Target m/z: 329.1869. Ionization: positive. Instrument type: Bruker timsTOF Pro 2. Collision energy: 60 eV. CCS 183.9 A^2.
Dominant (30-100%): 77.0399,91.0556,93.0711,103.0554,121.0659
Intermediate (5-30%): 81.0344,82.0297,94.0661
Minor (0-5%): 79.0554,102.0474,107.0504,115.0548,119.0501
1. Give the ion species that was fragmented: [M+H]+
2. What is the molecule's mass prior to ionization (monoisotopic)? 328.1787
3. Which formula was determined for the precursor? C19H25N2O3+
4. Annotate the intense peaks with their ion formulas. 121.0659 C8H9O+, 103.0554 C8H7+, 93.0711 C7H9+, 91.0556 C7H7+, 77.0399 C6H5+
5. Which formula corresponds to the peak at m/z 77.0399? C6H5+
6. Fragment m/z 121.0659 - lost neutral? C11H16N2O2
7. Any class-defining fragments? 107.0504 = hydroxybenzyl; 91.0556 = benzyl/tropylium; 77.0399 = phenyl
8. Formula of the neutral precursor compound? C19H24N2O3
9. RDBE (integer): 9
10. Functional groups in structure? amide, benzene ring
11. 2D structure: Cc1cc(C2(C(=O)NCCc3ccc(OC(C)C)cc3)CC2)on1
12. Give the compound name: 1-(3-methyl-1,2-oxazol-5-yl)-N-{2-[4-(propan-2-yloxy)phenyl]ethyl}cyclopropane-1-carboxamide
